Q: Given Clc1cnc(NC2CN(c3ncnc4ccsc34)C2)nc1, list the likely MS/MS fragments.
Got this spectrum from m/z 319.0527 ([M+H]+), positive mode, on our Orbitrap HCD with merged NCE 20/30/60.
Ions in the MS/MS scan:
strong	168.0322, 190.0433, 319.0526
medium	56.0494, 131.0006, 137.0168, 140.0010, 142.0167, 152.0275, 154.0165, 164.0277, 166.0433
weak	135.0011, 136.0089, 163.0325
